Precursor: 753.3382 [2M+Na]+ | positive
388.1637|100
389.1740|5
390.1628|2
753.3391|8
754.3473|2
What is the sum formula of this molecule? C21H23N3O3
Exercise: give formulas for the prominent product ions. 388.1637 C21H23N3NaO3+
Which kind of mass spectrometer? Bruker timsTOF Pro 2
CE: 20 eV
CCS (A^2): 285.7
